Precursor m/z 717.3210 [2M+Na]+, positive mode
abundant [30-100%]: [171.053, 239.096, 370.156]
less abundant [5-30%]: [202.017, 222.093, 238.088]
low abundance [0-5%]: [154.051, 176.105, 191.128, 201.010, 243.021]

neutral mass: 347.1667
formula: C18H25N3O2S
fragments: 238.088 C10H17NNaO2S+; 222.093 C10H17NNaOS+
rdbe: 8
groups: amide; pyridine; imidazole
smiles: C(c1cn2ccccc2n1)S(=O)CC(=O)NC1CCCC(C)C1C
instrument: Bruker timsTOF Pro 2
collision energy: 60 eV
ccs: 278.0
